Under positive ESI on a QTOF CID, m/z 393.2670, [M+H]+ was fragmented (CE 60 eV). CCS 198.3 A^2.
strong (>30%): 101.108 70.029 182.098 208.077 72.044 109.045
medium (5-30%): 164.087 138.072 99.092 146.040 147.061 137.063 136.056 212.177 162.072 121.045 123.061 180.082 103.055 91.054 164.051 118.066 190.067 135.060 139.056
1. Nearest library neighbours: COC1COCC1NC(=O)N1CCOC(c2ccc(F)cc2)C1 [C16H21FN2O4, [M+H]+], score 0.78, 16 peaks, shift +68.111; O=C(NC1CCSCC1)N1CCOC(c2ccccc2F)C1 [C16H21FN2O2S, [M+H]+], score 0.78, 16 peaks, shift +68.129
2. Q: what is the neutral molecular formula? C21H33FN4O2
3. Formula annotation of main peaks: 182.098 C10H13FNO+, 101.108 C5H13N2+, 70.029 C3H4NO+
4. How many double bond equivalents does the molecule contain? 7
5. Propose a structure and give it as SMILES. C(C)(C)C(CNC(=O)N1CCOC(c2cccc(F)c2)C1)N1CCN(C)CC1
6. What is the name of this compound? 2-(3-fluorophenyl)-N-[3-methyl-2-(4-methylpiperazin-1-yl)butyl]morpholine-4-carboxamide
